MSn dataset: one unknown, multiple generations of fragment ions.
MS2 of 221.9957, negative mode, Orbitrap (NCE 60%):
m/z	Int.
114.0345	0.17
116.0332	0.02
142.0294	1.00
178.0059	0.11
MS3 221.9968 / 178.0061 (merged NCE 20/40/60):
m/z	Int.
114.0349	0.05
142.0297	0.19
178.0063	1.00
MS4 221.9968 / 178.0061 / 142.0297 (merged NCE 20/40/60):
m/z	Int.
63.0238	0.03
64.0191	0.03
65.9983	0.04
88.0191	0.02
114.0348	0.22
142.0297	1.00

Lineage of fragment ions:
C10H5ClNO3-, minus CO2 gives C9H5ClNO-, minus ClH gives C9H4NO-
Question: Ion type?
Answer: [M-H]-
Question: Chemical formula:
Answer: C10H6ClNO3
Question: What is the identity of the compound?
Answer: 7-Chlorokynurenic acid
Question: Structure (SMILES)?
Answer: O=c1cc(C(=O)O)[nH]c2cc(Cl)ccc12
